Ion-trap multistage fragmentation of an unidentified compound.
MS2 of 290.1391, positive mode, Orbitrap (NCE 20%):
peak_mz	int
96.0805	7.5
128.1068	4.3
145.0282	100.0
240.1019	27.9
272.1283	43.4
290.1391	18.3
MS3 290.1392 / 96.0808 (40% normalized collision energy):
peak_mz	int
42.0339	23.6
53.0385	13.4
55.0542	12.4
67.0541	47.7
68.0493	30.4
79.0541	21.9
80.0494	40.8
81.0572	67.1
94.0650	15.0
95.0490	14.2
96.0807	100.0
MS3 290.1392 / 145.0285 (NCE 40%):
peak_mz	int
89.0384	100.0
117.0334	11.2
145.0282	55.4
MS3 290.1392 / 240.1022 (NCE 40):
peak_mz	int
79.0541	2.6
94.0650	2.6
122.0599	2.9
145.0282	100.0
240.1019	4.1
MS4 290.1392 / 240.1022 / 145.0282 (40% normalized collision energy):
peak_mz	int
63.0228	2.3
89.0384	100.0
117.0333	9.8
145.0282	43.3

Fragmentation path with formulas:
C16H20NO4+, minus C10H10O4 gives C6H10N+
C16H20NO4+, minus C7H15NO2 gives C9H5O2+
C16H20NO4+, minus CH6O2 gives C15H14NO2+, minus C6H9N gives C9H5O2+
Question: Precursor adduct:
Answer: [M+H]+
Question: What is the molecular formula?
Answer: C16H19NO4
Question: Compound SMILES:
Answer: COCC1(O)CCN(C(=O)c2coc3ccccc23)CC1
